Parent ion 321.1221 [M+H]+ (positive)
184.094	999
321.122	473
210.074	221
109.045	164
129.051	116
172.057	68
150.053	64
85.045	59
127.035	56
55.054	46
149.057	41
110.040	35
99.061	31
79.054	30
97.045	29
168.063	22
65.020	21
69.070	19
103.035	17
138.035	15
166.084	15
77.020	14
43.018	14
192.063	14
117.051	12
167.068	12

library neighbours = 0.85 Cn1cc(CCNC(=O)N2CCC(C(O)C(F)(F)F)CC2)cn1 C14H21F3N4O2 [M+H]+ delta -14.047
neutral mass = 320.1148
candidate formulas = C14H16F4N2O2 (+0.1 ppm), C7H16F4N8S (-2.0 ppm), C13H21ClN2O5 (+2.9 ppm), C11H17F5N2O3 (-3.5 ppm), C7H13F5N8O (+4.9 ppm); 30 CHNOPSFCl formulas within 5 ppm
formula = C14H16F4N2O2
precursor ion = C14H17F4N2O2+
fragments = 210.074 C8H11F3NO2+, 184.094 C7H13F3NO+, 109.045 C7H6F+
diagnostic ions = 109.045 = fluorobenzyl
smiles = c1c(F)cccc1NC(=O)N1CCC(C(O)C(F)(F)F)CC1
instrument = Orbitrap ID-X
collision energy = merged NCE 20/30/60
